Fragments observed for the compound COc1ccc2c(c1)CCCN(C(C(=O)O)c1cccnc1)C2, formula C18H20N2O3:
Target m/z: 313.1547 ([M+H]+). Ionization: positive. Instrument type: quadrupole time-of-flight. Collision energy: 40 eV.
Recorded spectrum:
135.081 : 100 C9H11O+, 161.097 : 10 C11H13O+, 105.071 : 8 C8H9+, 91.055 : 5 C7H7+, 108.045 : 3 C6H6NO+, 133.077 : 3 C8H9N2+, 146.073 : 3 C10H10O+, 79.055 : 3 C6H7+, 103.055 : 2 C8H7+
